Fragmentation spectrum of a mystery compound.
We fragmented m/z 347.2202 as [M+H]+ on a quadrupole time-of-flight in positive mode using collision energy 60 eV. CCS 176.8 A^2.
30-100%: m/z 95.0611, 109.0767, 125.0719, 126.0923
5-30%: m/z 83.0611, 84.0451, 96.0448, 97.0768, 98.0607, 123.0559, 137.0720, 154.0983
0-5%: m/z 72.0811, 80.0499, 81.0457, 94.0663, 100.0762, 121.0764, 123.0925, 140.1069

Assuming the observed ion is [M+H]+, M is 347.2202 - 1.0073 = 346.2129 Da.
Neutral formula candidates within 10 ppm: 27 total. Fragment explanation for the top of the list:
C14H27FN6O3 +0.2 ppm, 100%
C15H31N4O3P -1.3 ppm, 100%
C16H31ClN4O2 -1.8 ppm, 95%
C17H26N6O2 +3.5 ppm, 100%
C14H30N6O2S -6.3 ppm, 100%
Tied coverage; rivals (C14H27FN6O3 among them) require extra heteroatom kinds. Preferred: C17H26N6O2, +3.5 ppm, RDBE 8.
Fragment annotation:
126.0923 C7H12NO+, loss of C10H15N5O
125.0719 C6H9N2O+, loss of C11H18N4O
123.0559 C6H7N2O+, loss of C11H20N4O
109.0767 C6H9N2+, loss of C11H18N4O2
98.0607 C5H8NO+, loss of C12H19N5O
96.0448 C5H6NO+, loss of C12H21N5O
95.0611 C5H7N2+, loss of C12H20N4O2
Hit: N-{[(2S,3S)-4-ethyl-3-(1-methyl-1H-imidazol-5-yl)morpholin-2-yl]methyl}-2-(5-methyl-1H-pyrazol-3-yl)acetamide, C17H26N6O2, CCN1CCOC(CNC(=O)Cc2cc(C)[nH]n2)C1c1cncn1C
